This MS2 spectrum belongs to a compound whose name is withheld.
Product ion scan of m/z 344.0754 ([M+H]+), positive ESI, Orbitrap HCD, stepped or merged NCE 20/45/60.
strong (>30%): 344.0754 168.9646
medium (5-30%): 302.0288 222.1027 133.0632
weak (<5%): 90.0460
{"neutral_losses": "C3H6 (propene) to 302.0288", "formula": "C17H18BrN3", "name": "N-[(4-BROMOPHENYL)METHYL]-1-(PROPAN-2-YL)-1H-1,3-BENZODIAZOL-2-AMINE", "smiles": "CC(C)n1c(NCc2ccc(Br)cc2)nc2ccccc21"}
